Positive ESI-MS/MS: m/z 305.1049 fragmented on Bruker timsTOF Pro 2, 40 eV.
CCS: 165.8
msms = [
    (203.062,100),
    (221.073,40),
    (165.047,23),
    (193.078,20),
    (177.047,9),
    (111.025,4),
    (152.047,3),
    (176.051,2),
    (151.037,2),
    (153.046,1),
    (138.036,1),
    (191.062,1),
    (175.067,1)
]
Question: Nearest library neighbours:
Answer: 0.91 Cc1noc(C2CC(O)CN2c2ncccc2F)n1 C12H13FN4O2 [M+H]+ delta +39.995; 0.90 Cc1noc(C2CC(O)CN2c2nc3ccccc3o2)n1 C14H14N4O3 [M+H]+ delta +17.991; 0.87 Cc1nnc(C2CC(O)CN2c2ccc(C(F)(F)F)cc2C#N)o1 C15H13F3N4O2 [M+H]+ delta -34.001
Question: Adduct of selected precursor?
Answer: [M+H]+
Question: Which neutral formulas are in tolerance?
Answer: C14H13FN4O3 (+1.5 ppm), C8H14FN8O2P (+4.9 ppm), C14H13F5N2 (-7.5 ppm), C8H18ClFN4O5 (+8.7 ppm); 54 CHNOPSFCl formulas within 10 ppm
Question: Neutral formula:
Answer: C14H13FN4O3
Question: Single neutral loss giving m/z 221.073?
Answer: C3H4N2O
Question: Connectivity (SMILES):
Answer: Cc1noc(C2CC(O)CN2c2nc3cc(F)ccc3o2)n1
